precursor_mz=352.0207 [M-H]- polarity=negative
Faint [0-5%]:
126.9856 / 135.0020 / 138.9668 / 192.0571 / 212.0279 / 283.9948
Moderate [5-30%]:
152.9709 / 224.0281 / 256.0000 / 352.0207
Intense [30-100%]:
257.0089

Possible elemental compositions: C17H11N3O2S2 (-3.7 ppm), C16H11Cl2F2N3 (-5.2 ppm), C11H10ClF6NO3 (+7.5 ppm); 133 CHNOPSFCl formulas within 10 ppm
Write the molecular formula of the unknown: C17H11N3O2S2
What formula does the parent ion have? C17H10N3O2S2-
Connectivity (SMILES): O=C(Nc1sc(-c2cccnc2)nc1-c1cccs1)c1ccco1
MS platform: Bruker timsTOF Pro 2
Energy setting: 40 eV
CCS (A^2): 190.0
